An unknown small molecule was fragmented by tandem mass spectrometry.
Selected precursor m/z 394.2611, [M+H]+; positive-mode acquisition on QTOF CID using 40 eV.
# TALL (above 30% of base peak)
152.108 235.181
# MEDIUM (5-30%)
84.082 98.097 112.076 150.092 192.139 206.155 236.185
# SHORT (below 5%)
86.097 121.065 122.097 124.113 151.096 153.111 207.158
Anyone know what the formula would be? C23H31N5O. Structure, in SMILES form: Cn1c(CN2CCC3(CC2)CC3C(=O)N2CCCCC2)nnc1-c1ccccc1.
